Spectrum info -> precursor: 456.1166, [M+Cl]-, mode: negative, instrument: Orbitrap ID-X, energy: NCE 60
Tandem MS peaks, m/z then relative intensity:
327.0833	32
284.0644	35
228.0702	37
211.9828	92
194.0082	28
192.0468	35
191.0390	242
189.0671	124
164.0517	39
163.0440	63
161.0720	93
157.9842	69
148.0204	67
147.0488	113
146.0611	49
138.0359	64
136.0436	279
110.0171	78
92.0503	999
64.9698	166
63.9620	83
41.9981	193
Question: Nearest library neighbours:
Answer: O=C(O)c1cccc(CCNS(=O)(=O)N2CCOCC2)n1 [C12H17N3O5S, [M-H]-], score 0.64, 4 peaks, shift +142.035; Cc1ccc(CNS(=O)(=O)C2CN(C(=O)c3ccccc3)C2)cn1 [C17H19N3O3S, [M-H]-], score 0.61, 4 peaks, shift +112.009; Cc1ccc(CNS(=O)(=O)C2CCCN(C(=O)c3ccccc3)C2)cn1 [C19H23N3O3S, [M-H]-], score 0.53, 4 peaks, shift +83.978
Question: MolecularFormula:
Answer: C20H24FN3O4S
Question: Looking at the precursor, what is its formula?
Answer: C20H24ClFN3O4S-
Question: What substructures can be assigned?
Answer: amide; sulfonamide; benzene ring; aryl fluoride
Question: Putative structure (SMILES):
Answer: CCN(CC)S(=O)(=O)c1cc(C(=O)NC(C)C(=O)Nc2ccccc2)ccc1F
